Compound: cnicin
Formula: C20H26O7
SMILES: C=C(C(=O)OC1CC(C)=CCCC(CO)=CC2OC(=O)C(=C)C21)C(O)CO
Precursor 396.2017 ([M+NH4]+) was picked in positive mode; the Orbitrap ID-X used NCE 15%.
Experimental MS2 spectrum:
• 173.1329 [8] [C13H17+]
• 183.1172 [41] [C14H15+]
• 185.1329 [9] [C14H17+]
• 201.1276 [41] [C14H17O+]
• 211.1121 [14] [C15H15O+]
• 217.1228 [7] [C14H17O2+]
• 229.1226 [100] [C15H17O2+]
• 247.1331 [45] [C15H19O3+]
